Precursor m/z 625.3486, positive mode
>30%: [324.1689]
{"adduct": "[2M+Na]+", "formula": "C17H23N3O2", "instrument": "Bruker timsTOF Pro 2", "collision_energy": "60 eV", "ccs": "260.1"}
